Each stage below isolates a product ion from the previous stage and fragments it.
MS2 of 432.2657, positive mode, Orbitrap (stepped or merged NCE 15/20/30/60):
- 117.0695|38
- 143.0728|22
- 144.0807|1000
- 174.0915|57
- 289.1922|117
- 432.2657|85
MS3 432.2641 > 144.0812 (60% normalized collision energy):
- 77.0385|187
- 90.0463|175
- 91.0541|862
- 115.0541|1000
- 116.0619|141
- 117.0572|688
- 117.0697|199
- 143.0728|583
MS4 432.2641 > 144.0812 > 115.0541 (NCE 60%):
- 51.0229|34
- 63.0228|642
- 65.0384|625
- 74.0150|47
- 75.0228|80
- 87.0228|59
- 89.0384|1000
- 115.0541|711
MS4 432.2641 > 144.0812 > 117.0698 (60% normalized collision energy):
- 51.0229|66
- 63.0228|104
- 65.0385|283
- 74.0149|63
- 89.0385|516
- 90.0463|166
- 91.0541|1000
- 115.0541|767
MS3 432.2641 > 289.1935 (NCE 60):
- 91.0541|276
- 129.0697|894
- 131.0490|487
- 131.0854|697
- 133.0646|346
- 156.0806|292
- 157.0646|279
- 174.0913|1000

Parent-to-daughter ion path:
C27H34N3O2+ -(C17H24N2O2)-> C10H10N+ -(CH3N)-> C9H7+
C27H34N3O2+ -(C17H24N2O2)-> C10H10N+ -(CHN)-> C9H9+
Adduct: [M+H]+
Formula: C27H33N3O2
Smiles: CC(C)CCNC(=O)C1(C)CCc2ccccc2C(=O)N1CCc1c[nH]c2ccccc12
